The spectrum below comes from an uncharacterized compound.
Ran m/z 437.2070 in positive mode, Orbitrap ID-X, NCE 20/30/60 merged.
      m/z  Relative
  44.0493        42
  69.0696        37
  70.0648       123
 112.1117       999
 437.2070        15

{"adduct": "[M+H]+", "formula": "C25H28N2O5", "smiles": "c12ccccc1oc(NC(=O)CN1CCC(C)CC1)c(-c1ccc(OC)c(OC)c1)c2=O"}
